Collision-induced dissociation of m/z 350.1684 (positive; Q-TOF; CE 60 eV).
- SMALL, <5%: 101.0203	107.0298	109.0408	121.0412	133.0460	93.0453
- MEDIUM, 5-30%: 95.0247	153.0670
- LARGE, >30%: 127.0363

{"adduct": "[M+H]+", "precursor_ion": "C18H22F2N3O2+", "formula": "C18H21F2N3O2", "rdbe": "9", "groups": "amide, methoxy, benzene ring, pyrazole, aryl fluoride", "smiles": "COCCn1ccc(C(=O)NCC2(c3c(F)cccc3F)CCC2)n1", "name": "N-{[1-(2,6-difluorophenyl)cyclobutyl]methyl}-1-(2-methoxyethyl)-1H-pyrazole-3-carboxamide"}
